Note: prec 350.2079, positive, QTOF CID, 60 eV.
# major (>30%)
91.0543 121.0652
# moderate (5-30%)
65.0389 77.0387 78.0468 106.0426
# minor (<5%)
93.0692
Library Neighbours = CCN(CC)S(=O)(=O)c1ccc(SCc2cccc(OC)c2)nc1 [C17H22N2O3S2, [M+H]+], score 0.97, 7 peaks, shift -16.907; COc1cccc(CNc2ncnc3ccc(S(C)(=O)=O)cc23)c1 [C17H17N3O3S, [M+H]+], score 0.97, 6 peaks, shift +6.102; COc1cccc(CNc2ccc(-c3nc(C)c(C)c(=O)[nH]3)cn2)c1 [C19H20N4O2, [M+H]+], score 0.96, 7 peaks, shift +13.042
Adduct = [M+H]+
Neutral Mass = 349.2002
Formula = C18H27N3O4
Fragments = 121.0652 C8H9O+; 91.0543 C7H7+; 77.0387 C6H5+
Smiles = CCNC(=O)N1CCN(C(=O)C(C)OCc2cccc(OC)c2)CC1
Name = N-ethyl-4-{2-[(3-methoxyphenyl)methoxy]propanoyl}piperazine-1-carboxamide
